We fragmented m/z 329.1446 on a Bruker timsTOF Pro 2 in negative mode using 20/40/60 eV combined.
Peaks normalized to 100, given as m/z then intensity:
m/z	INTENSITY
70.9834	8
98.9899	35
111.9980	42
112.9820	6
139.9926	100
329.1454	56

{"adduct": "[M-H]-", "formula": "C17H22N4OS", "smiles": "Cc1ccc(CC2CCCN(C(=O)CSc3nnc[nH]3)C2)cc1"}
